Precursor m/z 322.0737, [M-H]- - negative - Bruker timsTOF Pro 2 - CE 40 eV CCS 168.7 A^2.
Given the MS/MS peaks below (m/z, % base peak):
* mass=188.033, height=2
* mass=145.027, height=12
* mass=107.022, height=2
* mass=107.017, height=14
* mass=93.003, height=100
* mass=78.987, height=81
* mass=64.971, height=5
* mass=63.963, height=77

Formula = C13H16F3NO3S
Smiles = CCS(=O)(=O)CC(C)NC(=O)c1ccc(C(F)(F)F)cc1
